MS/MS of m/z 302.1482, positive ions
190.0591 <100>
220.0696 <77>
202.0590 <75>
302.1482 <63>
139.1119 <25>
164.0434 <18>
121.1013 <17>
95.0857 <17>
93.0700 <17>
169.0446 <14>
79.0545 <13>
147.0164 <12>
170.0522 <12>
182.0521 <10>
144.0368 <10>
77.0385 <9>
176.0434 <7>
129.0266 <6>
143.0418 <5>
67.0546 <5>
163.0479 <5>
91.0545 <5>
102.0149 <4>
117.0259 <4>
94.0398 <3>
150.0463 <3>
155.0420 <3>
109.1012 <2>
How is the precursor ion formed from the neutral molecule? [M+H]+
What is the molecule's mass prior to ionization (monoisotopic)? 301.1402
What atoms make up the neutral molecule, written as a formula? C14H18F3N3O
Deduced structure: c1(C(F)(F)F)ccnc(NC2CCOC3(CCCC3)C2)n1
Instrument: Bruker timsTOF Pro 2
Energy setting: 20/40/60 eV combined
CCS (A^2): 164.0
